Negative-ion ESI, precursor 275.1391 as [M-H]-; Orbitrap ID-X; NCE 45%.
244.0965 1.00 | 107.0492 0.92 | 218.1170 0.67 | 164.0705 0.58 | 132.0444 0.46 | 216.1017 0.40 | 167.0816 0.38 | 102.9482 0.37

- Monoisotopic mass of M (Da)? 276.1474
- Possible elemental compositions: C8H17FN8O2 (+1.9 ppm), C15H23ClF2 (+2.7 ppm), C15H20N2O3 (-3.7 ppm); 7 CHNOPSFCl formulas within 5 ppm
- What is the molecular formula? C15H20N2O3
- Annotated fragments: 244.0965 C14H14NO3-, 218.1170 C13H16NO2-, 216.1017 C13H14NO2-, 167.0816 C8H11N2O2-, 164.0705 C9H10NO2-, 132.0444 C8H6NO-, 107.0492 C7H7O-
- Deduced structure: CNC(=O)C1CCCCN1C(=O)c1ccc(C)c(O)c1
